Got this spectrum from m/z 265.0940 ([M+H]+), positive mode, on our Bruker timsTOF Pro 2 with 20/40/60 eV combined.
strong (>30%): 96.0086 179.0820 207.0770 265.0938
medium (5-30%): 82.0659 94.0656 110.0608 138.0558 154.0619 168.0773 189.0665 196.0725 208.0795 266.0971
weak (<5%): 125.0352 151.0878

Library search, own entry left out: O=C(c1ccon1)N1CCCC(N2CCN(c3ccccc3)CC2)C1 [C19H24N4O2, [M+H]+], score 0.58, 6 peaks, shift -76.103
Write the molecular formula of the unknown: C11H12N4O4
Main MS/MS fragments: 196.0725 C8H10N3O3+; 179.0820 C9H11N2O2+; 110.0608 C6H8NO+; 96.0086 C4H2NO2+; 94.0656 C6H8N+
Precursor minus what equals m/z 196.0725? C3H3NO
Determine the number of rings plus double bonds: 8
Annotated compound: 5-[1-(1,2-oxazole-3-carbonyl)piperidin-3-yl]-2,3-dihydro-1,3,4-oxadiazol-2-one
Predicted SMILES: O=C(c1ccon1)N1CCCC(c2n[nH]c(=O)o2)C1
